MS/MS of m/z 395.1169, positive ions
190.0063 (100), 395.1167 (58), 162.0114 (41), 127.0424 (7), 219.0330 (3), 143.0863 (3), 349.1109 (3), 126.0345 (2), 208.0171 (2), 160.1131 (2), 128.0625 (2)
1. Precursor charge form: [M+H]+
2. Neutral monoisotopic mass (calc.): 394.1084
3. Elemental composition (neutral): C22H19ClN2O3
4. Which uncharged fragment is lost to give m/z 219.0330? C11H12O2
5. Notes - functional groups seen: carboxylic acid, amide, benzene ring, pyridine, piperidine, aryl chloride
6. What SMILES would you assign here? O=C(c1cc(Cl)cc2cccnc12)N1CCC(C(=O)O)(c2ccccc2)CC1
7. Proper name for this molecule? 1-(6-chloroquinoline-8-carbonyl)-4-phenylpiperidine-4-carboxylic acid
8. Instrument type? Bruker timsTOF Pro 2
9. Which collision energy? 20/40/60 eV combined
10. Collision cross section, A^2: 192.9
